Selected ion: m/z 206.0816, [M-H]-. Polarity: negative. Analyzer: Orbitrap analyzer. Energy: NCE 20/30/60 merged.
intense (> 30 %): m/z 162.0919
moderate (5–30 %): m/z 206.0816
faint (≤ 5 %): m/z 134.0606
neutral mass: 207.0895
formula: C11H13NO3
precursor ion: C11H12NO3-
fragments: 162.0919 C10H12NO-
name: 2-methyl-1-oxo-1,2,5,6,7,8-hexahydroisoquinoline-4-carboxylic acid
smiles: Cn1cc(C(=O)O)c2c(c1=O)CCCC2
